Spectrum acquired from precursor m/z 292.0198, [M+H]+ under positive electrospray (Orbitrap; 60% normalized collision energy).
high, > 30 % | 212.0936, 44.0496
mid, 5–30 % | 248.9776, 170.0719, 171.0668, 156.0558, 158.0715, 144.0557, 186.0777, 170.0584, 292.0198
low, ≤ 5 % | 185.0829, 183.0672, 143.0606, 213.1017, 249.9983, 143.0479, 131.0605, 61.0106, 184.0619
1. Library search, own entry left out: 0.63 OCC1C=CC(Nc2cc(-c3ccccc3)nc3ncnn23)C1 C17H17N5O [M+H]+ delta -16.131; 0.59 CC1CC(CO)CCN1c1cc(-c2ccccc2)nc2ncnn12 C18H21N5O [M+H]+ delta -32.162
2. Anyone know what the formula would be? C11H10BrN5
3. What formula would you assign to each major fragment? 248.9776 C9H6BrN4+; 212.0936 C11H10N5+; 186.0777 C9H8N5+; 185.0829 C10H9N4+; 171.0668 C9H7N4+; 170.0584 C9H6N4+; 144.0557 C8H6N3+; 44.0496 C2H6N+
4. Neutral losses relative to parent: BrH (hydrogen bromide) to 212.0936
5. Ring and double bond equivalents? 9
6. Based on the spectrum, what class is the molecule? Benzodiazines
7. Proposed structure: Brc1c(NC2=NCCN2)ccc2nccnc12
8. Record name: brimonidine
